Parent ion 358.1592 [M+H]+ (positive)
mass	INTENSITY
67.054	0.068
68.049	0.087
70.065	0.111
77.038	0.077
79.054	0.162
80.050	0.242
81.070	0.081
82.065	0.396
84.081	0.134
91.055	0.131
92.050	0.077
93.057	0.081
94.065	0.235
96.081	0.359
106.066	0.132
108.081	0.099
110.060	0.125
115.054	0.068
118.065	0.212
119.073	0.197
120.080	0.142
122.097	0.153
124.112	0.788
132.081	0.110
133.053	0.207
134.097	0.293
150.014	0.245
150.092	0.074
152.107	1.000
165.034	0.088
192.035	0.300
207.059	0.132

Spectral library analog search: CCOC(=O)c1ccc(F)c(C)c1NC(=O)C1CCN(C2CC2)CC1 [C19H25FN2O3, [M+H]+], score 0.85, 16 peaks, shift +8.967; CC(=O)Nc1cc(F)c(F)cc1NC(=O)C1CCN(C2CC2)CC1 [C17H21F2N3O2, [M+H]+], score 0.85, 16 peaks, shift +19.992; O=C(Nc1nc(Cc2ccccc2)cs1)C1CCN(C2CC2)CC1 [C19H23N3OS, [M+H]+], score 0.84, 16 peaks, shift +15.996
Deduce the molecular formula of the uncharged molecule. C19H23N3O2S
Canonical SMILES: COc1ccccc1-c1csc(NC(=O)C2CCN(C3CC3)CC2)n1
Instrument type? Bruker timsTOF Pro 2
Which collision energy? 60 eV
Collision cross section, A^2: 189.2
